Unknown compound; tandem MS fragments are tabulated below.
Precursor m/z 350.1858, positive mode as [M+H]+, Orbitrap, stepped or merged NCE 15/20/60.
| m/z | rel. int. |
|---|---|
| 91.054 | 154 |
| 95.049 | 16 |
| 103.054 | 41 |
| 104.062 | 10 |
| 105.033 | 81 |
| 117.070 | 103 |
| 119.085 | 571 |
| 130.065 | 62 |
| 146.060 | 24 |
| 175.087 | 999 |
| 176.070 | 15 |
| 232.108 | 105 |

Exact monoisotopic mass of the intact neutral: 349.1790. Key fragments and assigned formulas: 232.108 C12H14N3O2+, 175.087 C10H11N2O+, 130.065 C9H8N+, 119.085 C9H11+, 117.070 C9H9+, 103.054 C8H7+, 91.054 C7H7+. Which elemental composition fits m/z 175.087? C10H11N2O+. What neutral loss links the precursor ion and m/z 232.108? C9H10. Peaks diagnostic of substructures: 91.054 = benzyl/tropylium. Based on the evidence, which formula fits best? C21H23N3O2. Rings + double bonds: 12. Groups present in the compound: urea; benzene ring. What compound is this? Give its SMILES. Cc1ccc(C(C)N(C)C(=O)NCc2cc(-c3ccccc3)on2)cc1.
